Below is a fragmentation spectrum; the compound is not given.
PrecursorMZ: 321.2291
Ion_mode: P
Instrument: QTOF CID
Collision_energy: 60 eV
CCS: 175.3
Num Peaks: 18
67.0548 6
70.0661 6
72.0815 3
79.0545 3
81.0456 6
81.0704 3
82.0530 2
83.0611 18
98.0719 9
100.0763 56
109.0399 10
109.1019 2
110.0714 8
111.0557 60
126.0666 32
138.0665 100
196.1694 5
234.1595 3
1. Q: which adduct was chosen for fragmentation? [M+H]+
2. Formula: C17H28N4O2
3. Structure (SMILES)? Cn1ccnc(NCC2(CN3CCOCC3)CCCCC2)c1=O
